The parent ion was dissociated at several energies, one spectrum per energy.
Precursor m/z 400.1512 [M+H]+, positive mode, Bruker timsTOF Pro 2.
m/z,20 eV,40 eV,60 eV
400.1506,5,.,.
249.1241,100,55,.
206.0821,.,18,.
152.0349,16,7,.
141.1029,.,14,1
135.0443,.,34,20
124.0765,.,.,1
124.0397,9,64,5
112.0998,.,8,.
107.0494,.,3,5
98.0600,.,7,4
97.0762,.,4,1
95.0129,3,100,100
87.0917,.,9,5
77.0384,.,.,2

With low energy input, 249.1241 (C13H17N2O3+) is the prominent product ion; with high energy input, 95.0129 (C5H3O2+) is.
{"formula": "C20H21N3O6", "smiles": "c1cccc2c1OCC(C(=O)N1CCN(C(=O)CNC(=O)c3ccco3)CC1)O2"}
